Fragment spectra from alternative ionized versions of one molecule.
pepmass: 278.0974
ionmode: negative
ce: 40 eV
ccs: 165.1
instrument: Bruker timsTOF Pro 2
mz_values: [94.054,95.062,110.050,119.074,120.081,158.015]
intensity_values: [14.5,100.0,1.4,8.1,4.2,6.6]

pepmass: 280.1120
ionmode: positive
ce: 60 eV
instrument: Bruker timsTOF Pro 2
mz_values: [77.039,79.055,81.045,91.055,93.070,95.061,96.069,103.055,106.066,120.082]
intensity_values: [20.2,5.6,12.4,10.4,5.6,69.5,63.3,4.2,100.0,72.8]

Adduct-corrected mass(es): 279.1047 from 278.0974 as [M-H]-, 279.1047 from 280.1120 as [M+H]+.
- Which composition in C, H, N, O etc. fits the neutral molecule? C13H17N3O2S
- Identify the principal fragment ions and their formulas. from the [M+H]+ precursor, 120.082 C8H10N+; 106.066 C7H8N+; 96.069 C5H8N2+; 95.061 C5H7N2+; 77.039 C6H5+
- Structure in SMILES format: Cc1ccc(NS(=O)(=O)c2c(C)n[nH]c2C)cc1C
